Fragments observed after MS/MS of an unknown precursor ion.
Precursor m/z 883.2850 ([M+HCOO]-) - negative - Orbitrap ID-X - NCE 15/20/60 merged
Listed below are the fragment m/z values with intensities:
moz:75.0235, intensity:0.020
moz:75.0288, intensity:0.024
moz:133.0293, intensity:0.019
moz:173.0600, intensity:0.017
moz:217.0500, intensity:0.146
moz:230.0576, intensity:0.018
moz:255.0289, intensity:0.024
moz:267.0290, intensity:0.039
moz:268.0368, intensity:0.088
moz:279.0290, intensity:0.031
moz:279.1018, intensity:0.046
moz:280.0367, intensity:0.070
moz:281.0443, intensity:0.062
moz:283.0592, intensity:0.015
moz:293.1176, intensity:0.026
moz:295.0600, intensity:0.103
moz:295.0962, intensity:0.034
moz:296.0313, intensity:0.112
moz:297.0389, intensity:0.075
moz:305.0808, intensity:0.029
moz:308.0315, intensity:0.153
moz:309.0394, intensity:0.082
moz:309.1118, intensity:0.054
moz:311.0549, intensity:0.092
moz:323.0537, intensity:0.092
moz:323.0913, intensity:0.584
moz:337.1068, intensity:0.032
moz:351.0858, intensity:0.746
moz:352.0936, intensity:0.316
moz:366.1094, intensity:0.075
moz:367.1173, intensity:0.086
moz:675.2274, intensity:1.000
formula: C39H50O20
name: Epimedin A
smiles: COc1ccc(-c2oc3c(CC=C(C)C)c(OC4OC(CO)C(O)C(O)C4O)cc(O)c3c(=O)c2OC2OC(C)C(O)C(O)C2OC2OC(CO)C(O)C(O)C2O)cc1
reported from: Vancouveria hexandra, Epimedium sagittatum and others
